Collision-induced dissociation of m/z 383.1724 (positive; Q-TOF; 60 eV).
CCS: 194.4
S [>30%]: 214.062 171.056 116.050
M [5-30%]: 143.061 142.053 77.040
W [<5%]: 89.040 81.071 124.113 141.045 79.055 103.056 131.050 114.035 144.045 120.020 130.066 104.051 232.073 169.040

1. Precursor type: [M+H]+
2. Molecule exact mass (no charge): 382.1641
3. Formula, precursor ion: C20H23N4O4+
4. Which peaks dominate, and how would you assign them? 214.062 C11H8N3O2+; 171.056 C10H7N2O+; 143.061 C9H7N2+; 142.053 C9H6N2+; 116.050 C8H6N+
5. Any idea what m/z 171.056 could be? C10H7N2O+
6. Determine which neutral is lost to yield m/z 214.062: C9H15NO2
7. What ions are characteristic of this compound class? 77.040 = phenyl
8. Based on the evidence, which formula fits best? C20H22N4O4
9. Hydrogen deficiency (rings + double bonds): 12
10. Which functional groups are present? carboxylic acid, amide, benzene ring, pyrrolidine, pyrazole
11. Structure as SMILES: n1c(C(=O)N2C(C(=O)O)CC3CCCCC32)cc(C(N)=O)n1-c1ccccc1
